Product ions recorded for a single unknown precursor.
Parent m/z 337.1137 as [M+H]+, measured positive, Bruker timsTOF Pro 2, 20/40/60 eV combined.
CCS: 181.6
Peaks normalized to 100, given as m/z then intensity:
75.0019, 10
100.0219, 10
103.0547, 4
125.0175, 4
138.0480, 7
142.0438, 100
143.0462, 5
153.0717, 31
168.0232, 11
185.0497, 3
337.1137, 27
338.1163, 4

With [M+H]+ as the ion type, we get M = 337.1137 - 1.0073 = 336.1064.
85 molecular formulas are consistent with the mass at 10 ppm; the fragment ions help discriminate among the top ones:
C12H18F2N4O3S -1.0 ppm, 98%
C15H17FN4O2S +2.4 ppm, 98%
C15H20N4OS2 -4.3 ppm, 98%
C10H18ClFN8S +4.9 ppm, 98%
On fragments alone C15H17FN4O2S and C15H20N4OS2 are a draw. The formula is C15H17FN4O2S (+2.4 ppm, RDBE 9).
Working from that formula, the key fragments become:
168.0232 C6H6N3OS+, loss of C9H12FNO
153.0717 C9H10FO+, loss of C6H8N4OS
142.0438 C5H8N3S+, loss of C10H10FNO2
103.0547 C8H7+, loss of C7H11FN4O2S
Substructure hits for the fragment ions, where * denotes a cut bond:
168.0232 *C(=O)Nc1nnc(C2CC2)s1
153.0717 *C(C)c1ccc(OC)c(F)c1
142.0438 *Nc1nnc(C2CC2)s1
Candidate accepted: COc1ccc(C(C)NC(=O)Nc2nnc(C3CC3)s2)cc1F, C15H17FN4O2S.
